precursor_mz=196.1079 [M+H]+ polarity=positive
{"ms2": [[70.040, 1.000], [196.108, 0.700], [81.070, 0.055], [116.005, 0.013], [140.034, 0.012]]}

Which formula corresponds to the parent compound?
C9H13N3O2
Give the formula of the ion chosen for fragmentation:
C9H14N3O2+
Q: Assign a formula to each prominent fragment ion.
81.070 C6H9+; 70.040 C2H4N3+
Write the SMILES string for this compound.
O=C(O)C1CCCCC1n1cncn1
MS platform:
Orbitrap ID-X
Collision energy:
NCE 20%
